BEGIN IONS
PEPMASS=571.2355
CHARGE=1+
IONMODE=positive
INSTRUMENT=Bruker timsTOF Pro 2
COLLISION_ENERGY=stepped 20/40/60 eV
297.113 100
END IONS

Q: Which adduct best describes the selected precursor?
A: [2M+Na]+
Q: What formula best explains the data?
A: C14H15FN4O
